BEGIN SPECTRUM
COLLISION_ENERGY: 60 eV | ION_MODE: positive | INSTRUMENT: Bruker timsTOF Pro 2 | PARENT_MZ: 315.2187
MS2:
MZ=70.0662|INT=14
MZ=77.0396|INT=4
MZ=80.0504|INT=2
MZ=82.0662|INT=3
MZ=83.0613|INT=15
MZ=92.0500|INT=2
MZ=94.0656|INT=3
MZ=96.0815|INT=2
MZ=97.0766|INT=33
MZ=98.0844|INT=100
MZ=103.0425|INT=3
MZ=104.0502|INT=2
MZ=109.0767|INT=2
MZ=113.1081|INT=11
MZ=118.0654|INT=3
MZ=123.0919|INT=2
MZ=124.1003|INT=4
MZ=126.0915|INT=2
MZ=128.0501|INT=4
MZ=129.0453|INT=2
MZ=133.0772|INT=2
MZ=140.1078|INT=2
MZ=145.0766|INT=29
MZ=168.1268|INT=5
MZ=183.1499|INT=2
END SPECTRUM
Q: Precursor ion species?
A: [M+H]+
Q: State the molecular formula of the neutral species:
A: C18H26N4O
Q: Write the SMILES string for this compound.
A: Cn1c(CN2CCN(CC3CCCO3)CC2)nc2ccccc21
